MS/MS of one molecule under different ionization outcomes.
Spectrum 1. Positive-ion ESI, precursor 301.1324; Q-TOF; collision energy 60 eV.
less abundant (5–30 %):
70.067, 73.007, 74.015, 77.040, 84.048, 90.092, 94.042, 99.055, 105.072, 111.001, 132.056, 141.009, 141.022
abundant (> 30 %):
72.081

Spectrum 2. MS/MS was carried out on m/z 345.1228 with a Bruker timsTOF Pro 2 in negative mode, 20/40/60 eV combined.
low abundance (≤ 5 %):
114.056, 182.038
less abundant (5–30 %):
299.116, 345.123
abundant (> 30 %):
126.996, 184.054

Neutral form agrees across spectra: 300.1251 from 301.1324 as [M+H]+, 300.1246 from 345.1228 as [M+HCOO]-.
Question: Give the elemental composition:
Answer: C14H21ClN2O3
Question: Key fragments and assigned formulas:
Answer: from the [M+H]+ precursor, 111.001 C6H4Cl+; 77.040 C6H5+; 74.015 C6H2+; 72.081 C4H10N+; 70.067 C4H8N+
Question: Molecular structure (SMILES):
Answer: CC(CNC(=O)NCC(C)(C)O)Oc1cccc(Cl)c1
